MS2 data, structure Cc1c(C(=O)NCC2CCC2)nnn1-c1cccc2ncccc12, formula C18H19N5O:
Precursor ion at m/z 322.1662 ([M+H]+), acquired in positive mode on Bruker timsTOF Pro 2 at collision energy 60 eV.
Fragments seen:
(89.039 3)
(116.050 23)
(128.050 14)
(129.059 12)
(141.058 4)
(142.055 8)
(143.061 10)
(154.066 6)
(167.064 4)
(168.069 36)
(171.056 100)
(179.061 3)
(181.077 15)
(182.080 11)
(183.091 11)
(196.088 12)
Collision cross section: 191.7
